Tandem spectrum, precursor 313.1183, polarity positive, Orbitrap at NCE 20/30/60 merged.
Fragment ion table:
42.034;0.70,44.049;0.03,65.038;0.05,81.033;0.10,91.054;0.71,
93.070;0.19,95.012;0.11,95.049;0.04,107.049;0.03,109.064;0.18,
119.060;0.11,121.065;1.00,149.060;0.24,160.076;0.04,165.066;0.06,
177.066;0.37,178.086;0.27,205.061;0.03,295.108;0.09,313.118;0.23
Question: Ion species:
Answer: [M+H]+
Question: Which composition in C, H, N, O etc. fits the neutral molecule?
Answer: C17H16N2O4
Question: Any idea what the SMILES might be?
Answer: Cc1ccccc1OCC(=O)NCc1cc(-c2ccco2)on1
